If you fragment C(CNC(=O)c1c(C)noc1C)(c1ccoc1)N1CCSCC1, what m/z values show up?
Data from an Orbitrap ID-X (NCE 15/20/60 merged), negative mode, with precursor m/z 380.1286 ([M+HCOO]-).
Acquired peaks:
M/Z	41.9980	44.9976	96.0447	139.0505	151.0504	274.1198	334.1232
rel_int	9	38	10	8	6	6	100
annotation	CNO-	-	C5H6NO-	C6H7N2O2-	C7H7N2O2-	-	-
